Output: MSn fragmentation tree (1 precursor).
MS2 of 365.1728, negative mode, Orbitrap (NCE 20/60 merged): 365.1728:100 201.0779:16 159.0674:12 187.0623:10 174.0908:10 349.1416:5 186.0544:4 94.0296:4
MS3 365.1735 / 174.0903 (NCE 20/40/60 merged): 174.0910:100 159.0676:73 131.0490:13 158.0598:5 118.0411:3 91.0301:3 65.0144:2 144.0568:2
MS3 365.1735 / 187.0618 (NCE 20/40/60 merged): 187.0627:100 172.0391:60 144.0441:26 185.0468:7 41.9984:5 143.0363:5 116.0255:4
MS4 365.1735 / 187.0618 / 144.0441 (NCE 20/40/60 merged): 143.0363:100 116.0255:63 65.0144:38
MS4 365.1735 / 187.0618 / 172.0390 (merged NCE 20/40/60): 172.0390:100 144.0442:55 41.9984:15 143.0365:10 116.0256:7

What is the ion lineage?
C19H21N6O2-, minus C10H11N2O2 gives C9H10N4-
C19H21N6O2-, minus C10H14N2O gives C9H7N4O-, minus C2H3O gives C7H4N4-
C19H21N6O2-, minus C10H14N2O gives C9H7N4O-, minus CH3 gives C8H4N4O-
- Adduct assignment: [M-H]-
- What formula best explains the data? C19H22N6O2
- Proposed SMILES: N1(c2cncc(C(=O)Nc3ccc4nc(N(C)C)[nH]c4c3)c2)CCOCC1
